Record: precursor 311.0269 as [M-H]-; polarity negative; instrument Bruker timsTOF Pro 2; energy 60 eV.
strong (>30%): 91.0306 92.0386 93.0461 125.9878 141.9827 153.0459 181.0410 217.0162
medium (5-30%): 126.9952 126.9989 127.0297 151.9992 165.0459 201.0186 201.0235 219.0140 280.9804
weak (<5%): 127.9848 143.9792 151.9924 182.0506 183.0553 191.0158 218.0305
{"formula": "C13H13ClN2O3S", "smiles": "CCOc1ccc(Cl)cc1S(=O)(=O)Nc1cccnc1", "name": "5-chloro-2-ethoxy-N-(pyridin-3-yl)benzene-1-sulfonamide"}
